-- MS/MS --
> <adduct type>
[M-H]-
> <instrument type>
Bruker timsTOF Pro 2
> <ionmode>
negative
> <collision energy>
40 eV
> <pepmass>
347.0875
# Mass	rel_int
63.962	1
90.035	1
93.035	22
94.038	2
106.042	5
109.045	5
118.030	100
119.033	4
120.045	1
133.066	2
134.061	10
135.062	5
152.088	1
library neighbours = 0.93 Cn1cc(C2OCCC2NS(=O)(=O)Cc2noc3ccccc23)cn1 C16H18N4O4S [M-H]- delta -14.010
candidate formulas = C10H17N6O6P (+0.2 ppm), C19H21ClO2S (-0.9 ppm), C17H17FN2O3S (+1.1 ppm), C9H16ClF3N6O3 (+6.7 ppm); 109 CHNOPSFCl formulas within 10 ppm
formula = C17H17FN2O3S
fragments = 134.061 C8H8NO-; 118.030 C7H4NO-; 109.045 C7H6F-
groups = sulfonamide; benzene ring; aryl fluoride
smiles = O=S(=O)(Cc1noc2ccccc12)NCCCc1cccc(F)c1
